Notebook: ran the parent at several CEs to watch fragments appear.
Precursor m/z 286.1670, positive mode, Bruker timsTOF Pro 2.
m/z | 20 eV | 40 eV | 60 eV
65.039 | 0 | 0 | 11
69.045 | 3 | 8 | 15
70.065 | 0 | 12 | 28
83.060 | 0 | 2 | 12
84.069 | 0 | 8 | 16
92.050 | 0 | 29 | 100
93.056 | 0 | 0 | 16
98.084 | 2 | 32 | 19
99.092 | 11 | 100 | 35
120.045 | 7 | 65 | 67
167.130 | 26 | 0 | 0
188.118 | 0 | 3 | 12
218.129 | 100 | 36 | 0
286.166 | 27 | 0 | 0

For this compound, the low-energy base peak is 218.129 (C12H16N3O+) and the high-energy base peak is 92.050 (C6H6N+).
1. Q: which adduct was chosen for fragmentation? [M+H]+
2. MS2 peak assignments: 218.129 C12H16N3O+, 188.118 C11H14N3+, 167.130 C8H15N4+, 120.045 C7H6NO+, 99.092 C5H11N2+, 98.084 C5H10N2+, 92.050 C6H6N+, 84.069 C4H8N2+
3. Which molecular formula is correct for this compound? C15H19N5O
4. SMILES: CN1CCN(C(=O)Cc2cccnc2)CC1c1ncc[nH]1
5. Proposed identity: 1-[3-(1H-imidazol-2-yl)-4-methylpiperazin-1-yl]-2-(pyridin-3-yl)ethan-1-one
